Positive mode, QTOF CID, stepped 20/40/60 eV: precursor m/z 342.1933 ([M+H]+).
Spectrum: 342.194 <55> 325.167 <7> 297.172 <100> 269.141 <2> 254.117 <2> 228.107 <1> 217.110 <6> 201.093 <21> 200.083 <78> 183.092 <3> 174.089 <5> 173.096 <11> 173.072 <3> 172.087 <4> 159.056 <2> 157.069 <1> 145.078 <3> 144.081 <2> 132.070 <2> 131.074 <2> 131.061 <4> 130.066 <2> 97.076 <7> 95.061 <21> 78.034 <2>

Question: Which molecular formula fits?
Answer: C18H23N5O2
Question: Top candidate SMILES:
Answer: Cc1cc(C)n(-c2ccc(C(=O)NC3(C(N)=O)CCCCC3)cn2)n1
